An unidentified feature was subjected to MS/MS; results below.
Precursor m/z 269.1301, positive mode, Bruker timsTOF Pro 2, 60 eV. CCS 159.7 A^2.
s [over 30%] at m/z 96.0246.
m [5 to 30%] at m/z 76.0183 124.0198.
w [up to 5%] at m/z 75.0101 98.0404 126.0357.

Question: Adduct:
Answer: [M+H]+
Question: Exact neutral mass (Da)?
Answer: 268.1223
Question: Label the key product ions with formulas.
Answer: 124.0198 C6H3FNO+, 96.0246 C5H3FN+, 76.0183 C5H2N+
Question: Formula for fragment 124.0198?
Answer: C6H3FNO+
Question: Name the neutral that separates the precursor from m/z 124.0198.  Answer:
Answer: C7H15NO2
Question: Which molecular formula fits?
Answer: C13H17FN2O3
Question: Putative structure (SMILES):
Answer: COCCC1COCCN1C(=O)c1cncc(F)c1
